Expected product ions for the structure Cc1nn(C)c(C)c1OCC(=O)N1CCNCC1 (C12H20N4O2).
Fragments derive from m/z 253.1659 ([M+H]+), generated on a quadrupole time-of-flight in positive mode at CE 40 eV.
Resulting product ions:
- >30%: 85.0767 [C4H9N2+] 98.0610 [C5H8NO+] 99.0927 [C5H11N2+] 125.0720 [C6H9N2O+] 127.0879 [C6H11N2O+] 139.0878 [C7H11N2O+]
- 5-30%: 109.0768 [C6H9N2+] 123.0923 [C7H11N2+]
